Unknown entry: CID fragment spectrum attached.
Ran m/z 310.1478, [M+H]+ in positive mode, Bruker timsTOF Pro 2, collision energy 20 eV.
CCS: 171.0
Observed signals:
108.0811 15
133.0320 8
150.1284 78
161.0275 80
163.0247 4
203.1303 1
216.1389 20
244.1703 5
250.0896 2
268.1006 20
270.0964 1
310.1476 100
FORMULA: C16H23NO3S
SMILES: Cc1ccc(N(C(=O)CC2CCS(=O)(=O)C2)C(C)C)cc1
